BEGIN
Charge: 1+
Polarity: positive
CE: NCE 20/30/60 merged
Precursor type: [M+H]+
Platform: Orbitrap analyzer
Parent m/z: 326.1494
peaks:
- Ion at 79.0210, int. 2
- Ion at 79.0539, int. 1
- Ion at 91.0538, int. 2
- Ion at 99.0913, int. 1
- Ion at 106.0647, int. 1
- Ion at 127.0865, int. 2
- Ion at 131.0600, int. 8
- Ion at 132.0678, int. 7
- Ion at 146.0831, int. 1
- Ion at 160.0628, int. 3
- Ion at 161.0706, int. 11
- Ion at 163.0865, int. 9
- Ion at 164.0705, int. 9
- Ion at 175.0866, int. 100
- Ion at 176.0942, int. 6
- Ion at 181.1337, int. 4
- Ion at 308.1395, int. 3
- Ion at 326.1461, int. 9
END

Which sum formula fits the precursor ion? C18H20N3O3+. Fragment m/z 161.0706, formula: C9H9N2O+. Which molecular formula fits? C18H19N3O3. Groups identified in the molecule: carboxylic acid, aniline nitrogen, benzene ring, imidazole. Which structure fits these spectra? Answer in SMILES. Cc1ccc(C(=O)O)cc1NCc1ccc2c(c1)n(C)c(=O)n2C.
